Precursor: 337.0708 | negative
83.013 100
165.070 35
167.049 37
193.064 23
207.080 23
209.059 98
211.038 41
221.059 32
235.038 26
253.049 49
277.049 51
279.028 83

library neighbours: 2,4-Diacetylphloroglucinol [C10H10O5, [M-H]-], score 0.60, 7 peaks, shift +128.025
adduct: [M-H]-
neutral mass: 338.0790
candidate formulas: C11H17F2N4O2PS (+0.8 ppm), C19H14O6 (-2.8 ppm), C14H18Cl2F2N2O (+4.9 ppm); 54 CHNOPSFCl formulas within 5 ppm
formula: C19H14O6
fragments: 279.028 C16H7O5-, 277.049 C17H9O4-, 253.049 C15H9O4-, 235.038 C15H7O3-, 211.038 C13H7O3-, 209.059 C14H9O2-
class: Phenylpropanoids and polyketides > Neoflavonoids > Neoflavones
groups: ketone, phenol, benzene ring
smiles: c1(C(C)=O)c(O)c(C(C)=O)c2oc(=O)cc(-c3ccccc3)c2c1O
name: 6,8-diacetyl-5,7-dihydroxy-4-phenyl-2H-chromen-2-one
instrument: Orbitrap ID-X
collision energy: 60% (normalized)
